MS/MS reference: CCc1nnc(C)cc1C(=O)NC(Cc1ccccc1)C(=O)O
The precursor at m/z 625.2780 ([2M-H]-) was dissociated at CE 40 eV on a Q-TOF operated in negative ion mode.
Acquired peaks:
<ms2>
<ion mz="121.0770" rel="24" ion="C7H9N2-"/>
<ion mz="164.0828" rel="5" ion="C8H10N3O-"/>
<ion mz="177.0909" rel="3"/>
<ion mz="268.1458" rel="92" ion="C16H18N3O-"/>
<ion mz="312.1353" rel="100" ion="C17H18N3O3-"/>
</ms2>
CCS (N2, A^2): 253.3
